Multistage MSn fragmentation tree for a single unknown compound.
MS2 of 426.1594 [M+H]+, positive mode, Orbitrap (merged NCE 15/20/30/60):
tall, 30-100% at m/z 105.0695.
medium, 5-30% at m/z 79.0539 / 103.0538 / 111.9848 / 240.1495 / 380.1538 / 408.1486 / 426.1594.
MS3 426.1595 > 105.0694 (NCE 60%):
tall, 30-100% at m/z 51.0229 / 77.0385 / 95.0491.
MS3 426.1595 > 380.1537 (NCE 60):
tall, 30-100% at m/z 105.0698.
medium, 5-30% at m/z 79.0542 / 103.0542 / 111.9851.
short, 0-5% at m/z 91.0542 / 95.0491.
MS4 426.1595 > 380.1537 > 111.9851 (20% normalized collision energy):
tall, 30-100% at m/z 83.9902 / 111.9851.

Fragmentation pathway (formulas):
C21H24N5O3S+ -(C13H15N5O3S)-> C8H9+
C21H24N5O3S+ -(CH2O2)-> C20H22N5OS+ -(C16H20N4)-> C4H2NOS+
Formula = C21H23N5O3S
Smiles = O=C(c1cncs1)N1CCC(Cc2cn(CCc3ccccc3)nn2)(C(=O)O)CC1
Name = 4-{[1-(2-phenylethyl)-1H-1,2,3-triazol-4-yl]methyl}-1-(1,3-thiazole-5-carbonyl)piperidine-4-carboxylic acid
